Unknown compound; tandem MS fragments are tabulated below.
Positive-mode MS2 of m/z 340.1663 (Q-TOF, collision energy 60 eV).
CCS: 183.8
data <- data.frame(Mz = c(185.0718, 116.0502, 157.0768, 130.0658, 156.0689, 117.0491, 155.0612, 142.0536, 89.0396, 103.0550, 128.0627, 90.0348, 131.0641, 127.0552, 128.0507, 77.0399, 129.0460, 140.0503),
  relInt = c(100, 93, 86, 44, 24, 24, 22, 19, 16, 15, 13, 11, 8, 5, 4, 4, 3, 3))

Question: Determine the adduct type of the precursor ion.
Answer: [M+H]+
Question: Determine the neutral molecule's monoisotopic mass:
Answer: 339.1583
Question: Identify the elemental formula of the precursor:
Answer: C19H22N3O3+
Question: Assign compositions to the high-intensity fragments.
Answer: 185.0718 C11H9N2O+; 157.0768 C10H9N2+; 156.0689 C10H8N2+; 155.0612 C10H7N2+; 142.0536 C9H6N2+; 130.0658 C9H8N+; 116.0502 C8H6N+; 89.0396 C7H5+
Question: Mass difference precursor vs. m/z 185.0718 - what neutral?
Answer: C8H13NO2
Question: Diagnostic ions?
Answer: 77.0399 = phenyl
Question: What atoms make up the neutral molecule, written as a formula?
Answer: C19H21N3O3
Question: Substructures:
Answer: carboxylic acid, amide, benzene ring, piperidine, pyrazole
Question: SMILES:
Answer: Cc1ccn(-c2ccc(C(=O)N3CC4CCC3C(C(=O)O)C4)cc2)n1
